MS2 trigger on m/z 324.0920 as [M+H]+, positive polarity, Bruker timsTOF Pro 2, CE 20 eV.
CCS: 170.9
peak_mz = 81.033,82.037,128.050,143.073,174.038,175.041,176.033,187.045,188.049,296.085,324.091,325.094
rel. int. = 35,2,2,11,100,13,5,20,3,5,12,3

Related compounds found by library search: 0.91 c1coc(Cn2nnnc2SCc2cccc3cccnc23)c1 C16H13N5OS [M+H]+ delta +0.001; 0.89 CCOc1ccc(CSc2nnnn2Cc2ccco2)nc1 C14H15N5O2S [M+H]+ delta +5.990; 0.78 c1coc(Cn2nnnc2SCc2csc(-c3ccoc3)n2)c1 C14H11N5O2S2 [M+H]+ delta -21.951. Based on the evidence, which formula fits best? C16H13N5OS. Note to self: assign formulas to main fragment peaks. 174.038 C10H8NS+, 143.073 C10H9N+, 81.033 C5H5O+. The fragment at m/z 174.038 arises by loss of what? C6H6N4O. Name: 2-[({1-[(furan-2-yl)methyl]-1H-1,2,3,4-tetrazol-5-yl}sulfanyl)methyl]quinoline. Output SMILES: c1coc(Cn2nnnc2SCc2ccc3ccccc3n2)c1.
